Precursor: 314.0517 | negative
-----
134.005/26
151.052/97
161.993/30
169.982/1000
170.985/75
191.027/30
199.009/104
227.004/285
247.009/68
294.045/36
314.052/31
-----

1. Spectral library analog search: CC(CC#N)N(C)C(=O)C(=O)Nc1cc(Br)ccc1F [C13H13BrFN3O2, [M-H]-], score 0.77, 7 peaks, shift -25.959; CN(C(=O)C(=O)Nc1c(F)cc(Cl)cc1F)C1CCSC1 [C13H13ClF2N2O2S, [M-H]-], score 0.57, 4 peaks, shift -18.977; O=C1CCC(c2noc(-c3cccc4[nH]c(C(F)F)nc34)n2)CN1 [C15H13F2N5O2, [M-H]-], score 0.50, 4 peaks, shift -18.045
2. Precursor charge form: [M-H]-
3. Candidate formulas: C13H12ClF2N3O2 (+1.2 ppm), C15H11FN3O2P (+5.3 ppm), C19H7F2N3 (-5.8 ppm), C19H10ClN3 (+8.4 ppm), C10H16ClF2N3O2S (-9.5 ppm); 59 CHNOPSFCl formulas within 10 ppm
4. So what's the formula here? C13H12ClF2N3O2
5. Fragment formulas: 294.045 C13H10ClFN3O2-, 247.009 C9H6ClF2N2O2-, 227.004 C9H5ClFN2O2-, 169.982 C7H2ClFNO-, 151.052 C7H7N2O2-
6. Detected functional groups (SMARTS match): amide, nitrile, benzene ring, aryl fluoride, aryl chloride
7. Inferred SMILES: CC(CC#N)N(C)C(=O)C(=O)Nc1c(F)cc(Cl)cc1F
8. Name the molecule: N'-(4-chloro-2,6-difluorophenyl)-N-(1-cyanopropan-2-yl)-N-methylethanediamide
9. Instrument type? Bruker timsTOF Pro 2
10. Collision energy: 20 eV
11. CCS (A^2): 168.1
